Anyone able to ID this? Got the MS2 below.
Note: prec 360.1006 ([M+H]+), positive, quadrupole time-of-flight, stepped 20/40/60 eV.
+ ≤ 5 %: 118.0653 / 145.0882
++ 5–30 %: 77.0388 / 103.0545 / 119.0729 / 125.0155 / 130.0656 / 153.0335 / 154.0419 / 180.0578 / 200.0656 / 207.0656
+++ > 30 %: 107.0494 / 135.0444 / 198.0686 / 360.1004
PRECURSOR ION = C19H19ClNO4+
FRAGMENTS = 198.0686 C10H13ClNO+, 135.0444 C8H7O2+, 107.0494 C7H7O+
FORMULA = C19H18ClNO4
RDBE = 11
SMILES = O=C(O)c1ccc(CC(=O)N2CCOC(c3cccc(Cl)c3)C2)cc1
